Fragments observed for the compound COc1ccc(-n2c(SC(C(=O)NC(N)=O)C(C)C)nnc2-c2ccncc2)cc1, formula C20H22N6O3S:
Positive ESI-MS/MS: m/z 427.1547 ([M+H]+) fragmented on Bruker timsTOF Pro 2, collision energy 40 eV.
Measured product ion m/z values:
m_z = [285.081,384.149,287.079,284.073,339.127,105.045,283.065,151.022,410.126]
intensity = [100,13,7,6,4,4,3,2,2]
ann = ["C14H13N4OS+","C19H22N5O2S+","","","C18H19N4OS+","","C14H11N4OS+","","C20H20N5O3S+"]
CCS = 207.1
